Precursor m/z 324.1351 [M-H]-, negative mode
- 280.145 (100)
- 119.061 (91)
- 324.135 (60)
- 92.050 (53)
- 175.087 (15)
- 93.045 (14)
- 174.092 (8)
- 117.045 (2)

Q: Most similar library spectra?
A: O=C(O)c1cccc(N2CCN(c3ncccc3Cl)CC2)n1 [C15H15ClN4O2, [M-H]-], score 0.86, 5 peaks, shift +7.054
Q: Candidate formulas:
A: C18H19N3O3 (-0.8 ppm), C10H21ClFN7O2 (-1.7 ppm), C12H20N7O2P (+2.4 ppm); 19 CHNOPSFCl formulas within 5 ppm
Q: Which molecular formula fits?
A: C18H19N3O3
Q: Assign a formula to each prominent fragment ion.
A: 280.145 C17H18N3O-; 175.087 C10H11N2O-; 174.092 C11H12NO-; 119.061 C7H7N2-; 93.045 C5H5N2-; 92.050 C6H6N-
Q: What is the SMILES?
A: O=C(O)c1cccc(N2CCCC(C(=O)Nc3ccccc3)C2)n1
Q: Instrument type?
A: Orbitrap ID-X
Q: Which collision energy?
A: NCE 20/30/60 merged
